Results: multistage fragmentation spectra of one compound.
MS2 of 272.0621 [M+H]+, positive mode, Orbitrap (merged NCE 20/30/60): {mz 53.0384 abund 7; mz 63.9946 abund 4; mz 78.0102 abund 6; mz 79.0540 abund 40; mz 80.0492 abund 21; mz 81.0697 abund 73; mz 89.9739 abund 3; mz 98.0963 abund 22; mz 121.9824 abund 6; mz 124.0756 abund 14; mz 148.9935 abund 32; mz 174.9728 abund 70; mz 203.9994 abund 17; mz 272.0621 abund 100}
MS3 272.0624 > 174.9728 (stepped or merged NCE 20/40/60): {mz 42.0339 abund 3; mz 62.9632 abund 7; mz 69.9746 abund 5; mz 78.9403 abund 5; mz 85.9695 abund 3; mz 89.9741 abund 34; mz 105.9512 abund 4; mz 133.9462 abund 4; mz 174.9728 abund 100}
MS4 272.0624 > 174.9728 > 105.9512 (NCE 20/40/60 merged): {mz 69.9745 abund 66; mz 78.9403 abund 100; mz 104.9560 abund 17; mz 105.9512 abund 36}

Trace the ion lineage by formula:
C11H15ClN3OS+ -(C6H11N)-> C5H4ClN2OS+
Question: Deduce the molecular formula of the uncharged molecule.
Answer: C11H14ClN3OS
Question: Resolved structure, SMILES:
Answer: Cc1nsc(NC(=O)N2CC3CCCC32)c1Cl
